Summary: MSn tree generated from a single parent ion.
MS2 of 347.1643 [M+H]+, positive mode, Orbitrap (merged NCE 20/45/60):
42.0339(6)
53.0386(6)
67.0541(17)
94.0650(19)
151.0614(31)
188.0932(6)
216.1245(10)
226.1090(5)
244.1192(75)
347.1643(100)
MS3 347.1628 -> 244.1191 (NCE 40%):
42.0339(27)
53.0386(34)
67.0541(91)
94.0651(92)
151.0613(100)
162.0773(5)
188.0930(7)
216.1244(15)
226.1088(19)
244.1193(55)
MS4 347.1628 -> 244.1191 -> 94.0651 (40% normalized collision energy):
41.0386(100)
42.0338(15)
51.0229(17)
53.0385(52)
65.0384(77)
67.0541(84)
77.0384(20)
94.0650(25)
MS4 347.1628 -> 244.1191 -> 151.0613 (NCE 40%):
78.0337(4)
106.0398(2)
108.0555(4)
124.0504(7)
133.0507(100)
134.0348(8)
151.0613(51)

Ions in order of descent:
C16H23N6OS+ -(C4H9NS)-> C12H14N5O+ -(C6H6N4O)-> C6H8N+
Formula	C16H22N6OS
Name	4-(1-{1-methyl-1H-pyrazolo[3,4-d]pyrimidin-4-yl}piperidine-3-carbonyl)thiomorpholine
Smiles	Cn1ncc2c(N3CCCC(C(=O)N4CCSCC4)C3)ncnc21
